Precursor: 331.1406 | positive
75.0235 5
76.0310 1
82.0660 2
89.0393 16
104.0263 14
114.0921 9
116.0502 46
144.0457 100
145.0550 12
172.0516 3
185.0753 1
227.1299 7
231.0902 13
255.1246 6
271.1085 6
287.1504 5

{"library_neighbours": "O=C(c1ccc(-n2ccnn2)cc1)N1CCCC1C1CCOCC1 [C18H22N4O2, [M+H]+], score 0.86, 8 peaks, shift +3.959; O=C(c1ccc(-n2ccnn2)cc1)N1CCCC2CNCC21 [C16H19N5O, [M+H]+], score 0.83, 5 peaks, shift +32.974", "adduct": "[M+H]+", "neutral_mass": "330.1328", "candidate_formulas": "C16H18N4O4 (+1.6 ppm), C14H23N2O5P (-3.4 ppm), C13H22N4O4S (-8.6 ppm); 55 CHNOPSFCl formulas within 10 ppm", "formula": "C16H18N4O4", "fragments": "145.0550 C9H7NO+, 144.0457 C9H6NO+, 116.0502 C8H6N+, 114.0921 C6H12NO+, 89.0393 C7H5+", "smiles": "COCC1(C(=O)O)CCCN1C(=O)c1ccc(-n2ccnn2)cc1", "name": "2-(methoxymethyl)-1-[4-(1H-1,2,3-triazol-1-yl)benzoyl]pyrrolidine-2-carboxylic acid", "instrument": "Bruker timsTOF Pro 2", "collision_energy": "40 eV", "ccs": "178.1"}
